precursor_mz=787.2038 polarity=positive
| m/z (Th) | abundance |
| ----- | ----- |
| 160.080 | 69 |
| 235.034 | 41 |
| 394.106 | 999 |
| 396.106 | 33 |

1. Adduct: [2M+H]+
2. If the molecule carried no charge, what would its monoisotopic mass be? 393.0981
3. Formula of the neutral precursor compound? C18H20FN3O2S2
4. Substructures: urea, benzene ring, thiazole, aryl fluoride
5. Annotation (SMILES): O=C(Nc1ncc(Cc2ccc(F)cc2)s1)N1CCC2CCC(C1)S2=O
6. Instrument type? Bruker timsTOF Pro 2
7. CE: 40 eV
8. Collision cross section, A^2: 247.0
